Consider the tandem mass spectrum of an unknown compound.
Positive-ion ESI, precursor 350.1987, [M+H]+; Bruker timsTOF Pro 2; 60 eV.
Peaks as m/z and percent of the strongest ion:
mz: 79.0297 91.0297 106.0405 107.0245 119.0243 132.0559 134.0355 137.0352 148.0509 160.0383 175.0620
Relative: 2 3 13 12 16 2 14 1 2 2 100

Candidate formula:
C20H23N5O
Molecular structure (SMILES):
Cc1nc2ccc(NC(=O)N3C(C)CC(c4ccccc4)C3C)cn2n1
